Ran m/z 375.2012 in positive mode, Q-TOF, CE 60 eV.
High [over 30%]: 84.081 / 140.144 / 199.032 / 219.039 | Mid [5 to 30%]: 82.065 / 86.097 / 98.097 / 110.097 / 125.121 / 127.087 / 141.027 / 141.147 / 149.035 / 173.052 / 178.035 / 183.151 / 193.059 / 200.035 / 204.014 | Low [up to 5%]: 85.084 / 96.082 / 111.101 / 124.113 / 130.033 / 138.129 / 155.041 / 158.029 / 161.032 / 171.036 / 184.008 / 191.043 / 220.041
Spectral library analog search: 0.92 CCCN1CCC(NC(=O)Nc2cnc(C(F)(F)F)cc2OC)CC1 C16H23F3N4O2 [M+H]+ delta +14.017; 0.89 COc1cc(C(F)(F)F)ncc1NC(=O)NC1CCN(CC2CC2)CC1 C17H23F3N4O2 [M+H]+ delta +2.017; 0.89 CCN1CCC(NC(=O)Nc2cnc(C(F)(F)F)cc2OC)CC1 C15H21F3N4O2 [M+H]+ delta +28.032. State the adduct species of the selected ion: [M+H]+. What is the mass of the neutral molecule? 374.1930. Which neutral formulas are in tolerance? C17H25F3N4O2 (+2.6 ppm), C22H28ClFN2 (+3.8 ppm), C17H33F3OS2 (+3.8 ppm), C13H21F3N10 (+9.7 ppm); 64 CHNOPSFCl formulas within 10 ppm. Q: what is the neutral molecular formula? C17H25F3N4O2. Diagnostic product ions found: 84.081 = tetrahydropyridinium (piperidine type). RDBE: 6. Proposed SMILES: COc1cc(C(F)(F)F)ncc1NC(=O)NC1CCN(CC(C)C)CC1.
